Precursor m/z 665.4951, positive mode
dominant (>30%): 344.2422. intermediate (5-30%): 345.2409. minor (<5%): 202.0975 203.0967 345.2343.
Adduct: [2M+Na]+
Formula: C17H31N5O
Precursor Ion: C34H62N10NaO2+
Fragments: 344.2422 C17H31N5NaO+
Groups: tertiary amine, urea, pyrrolidine, pyrazole
Smiles: CCN(CC)C1CCN(C(=O)Nc2c(C)nn(C(C)C)c2C)C1
Instrument: Bruker timsTOF Pro 2
Collision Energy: 40 eV
Ccs: 272.8
